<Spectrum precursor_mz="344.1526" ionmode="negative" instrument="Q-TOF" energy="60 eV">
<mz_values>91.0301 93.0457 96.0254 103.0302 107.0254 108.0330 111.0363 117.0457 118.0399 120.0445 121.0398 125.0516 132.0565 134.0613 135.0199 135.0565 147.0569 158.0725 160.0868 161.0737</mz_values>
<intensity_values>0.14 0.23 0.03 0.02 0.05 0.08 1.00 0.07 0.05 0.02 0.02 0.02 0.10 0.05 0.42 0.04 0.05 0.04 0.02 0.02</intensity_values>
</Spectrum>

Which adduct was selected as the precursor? [M-H]-
Monoisotopic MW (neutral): 345.1601
Which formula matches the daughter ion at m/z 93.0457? C5H5N2-
Loss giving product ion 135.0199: C11H16FN3
Chemical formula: C17H20FN5O2
What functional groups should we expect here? urea; pyridine; piperazine; aryl fluoride
Canonical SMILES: CCOc1ccc(NC(=O)N2CCN(c3ncccc3F)CC2)cn1
